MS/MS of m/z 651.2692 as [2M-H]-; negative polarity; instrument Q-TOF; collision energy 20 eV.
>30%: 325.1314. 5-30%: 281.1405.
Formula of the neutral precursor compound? C17H18N4O3. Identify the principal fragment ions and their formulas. 325.1314 C17H17N4O3-; 281.1405 C16H17N4O-. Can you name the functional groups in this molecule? carboxylic acid, amide, benzene ring. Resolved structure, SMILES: Cc1nnc2n1CC(C(=O)O)N(C(=O)c1cccc3c1CCC3)C2.
